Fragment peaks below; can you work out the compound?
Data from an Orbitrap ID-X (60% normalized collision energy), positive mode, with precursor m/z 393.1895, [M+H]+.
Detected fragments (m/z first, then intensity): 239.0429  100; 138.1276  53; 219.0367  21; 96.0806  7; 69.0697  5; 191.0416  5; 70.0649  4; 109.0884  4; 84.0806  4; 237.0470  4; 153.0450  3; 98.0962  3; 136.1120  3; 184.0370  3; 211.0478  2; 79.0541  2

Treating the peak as [M+H]+ leaves a neutral of 393.1895 - 1.0073 = 392.1822 Da.
45 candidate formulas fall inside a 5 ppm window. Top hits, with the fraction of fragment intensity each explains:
C20H23F3N4O -0.4 ppm, 98%
C15H29N4O6P -0.6 ppm, 97%
C14H25FN6O6 +0.7 ppm, 97%
Coverage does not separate C20H23F3N4O from C15H29N4O6P; the formula is C20H23F3N4O (-0.4 ppm, RDBE 10).
Fragment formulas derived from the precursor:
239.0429 C11H6F3N2O+, loss of C9H18N2
219.0367 C11H5F2N2O+, loss of C9H19FN2
191.0416 C10H5F2N2+, loss of C10H19FN2O
138.1276 C9H16N+, loss of C11H8F3N3O
96.0806 C6H10N+, loss of C14H14F3N3O
70.0649 C4H8N+, loss of C16H16F3N3O
69.0697 C5H9+, loss of C15H15F3N4O
The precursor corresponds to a C20H23F3N4O species with structure O=C(NCC1CCN(C2CC2)CC1)c1cnn(-c2ccccc2)c1C(F)(F)F.
